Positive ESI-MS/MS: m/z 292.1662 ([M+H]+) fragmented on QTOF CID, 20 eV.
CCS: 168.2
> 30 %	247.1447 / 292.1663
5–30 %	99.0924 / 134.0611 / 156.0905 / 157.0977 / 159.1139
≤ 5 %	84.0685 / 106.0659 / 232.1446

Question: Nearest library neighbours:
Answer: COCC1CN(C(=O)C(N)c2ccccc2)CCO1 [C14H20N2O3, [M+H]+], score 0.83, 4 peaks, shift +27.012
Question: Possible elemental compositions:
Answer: C15H21N3O3 (+2.2 ppm), C14H26ClNO3 (-4.1 ppm), C13H18FN7 (-6.3 ppm); 14 CHNOPSFCl formulas within 10 ppm
Question: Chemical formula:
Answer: C15H21N3O3
Question: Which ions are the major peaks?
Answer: 247.1447 C14H19N2O2+, 159.1139 C7H15N2O2+, 157.0977 C7H13N2O2+, 156.0905 C7H12N2O2+, 134.0611 C8H8NO+, 106.0659 C7H8N+, 99.0924 C5H11N2+
Question: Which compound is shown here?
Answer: methyl 2-{4-[carbamoyl(phenyl)methyl]piperazin-1-yl}acetate
Question: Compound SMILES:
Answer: COC(=O)CN1CCN(C(C(N)=O)c2ccccc2)CC1
